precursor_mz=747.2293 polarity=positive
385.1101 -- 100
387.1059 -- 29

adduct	[2M+Na]+
formula	C19H20ClFN2O2
precursor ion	C38H40Cl2F2N4NaO4+
instrument	Bruker timsTOF Pro 2
collision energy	40 eV
ccs	260.9
